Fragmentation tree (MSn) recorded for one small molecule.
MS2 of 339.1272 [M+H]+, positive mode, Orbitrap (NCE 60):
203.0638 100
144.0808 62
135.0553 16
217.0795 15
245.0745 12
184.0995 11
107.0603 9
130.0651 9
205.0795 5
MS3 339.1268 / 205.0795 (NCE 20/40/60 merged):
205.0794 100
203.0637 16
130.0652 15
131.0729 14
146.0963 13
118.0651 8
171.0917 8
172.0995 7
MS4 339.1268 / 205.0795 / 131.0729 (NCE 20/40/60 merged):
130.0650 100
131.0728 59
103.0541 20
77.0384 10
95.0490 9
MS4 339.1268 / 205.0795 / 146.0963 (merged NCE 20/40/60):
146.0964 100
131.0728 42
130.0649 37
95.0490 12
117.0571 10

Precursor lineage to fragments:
C18H19N4OS+, minus C7H6N2O gives C11H13N2S+, minus CHNS gives C10H12N+
1. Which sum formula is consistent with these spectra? C18H18N4OS
2. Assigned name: 2-[(4,5-dimethyl-1-phenyl-1H-imidazol-2-yl)sulfanyl]-N-(2-pyridinyl)acetamide
3. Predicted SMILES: Cc1nc(SCC(=O)Nc2ccccn2)n(-c2ccccc2)c1C
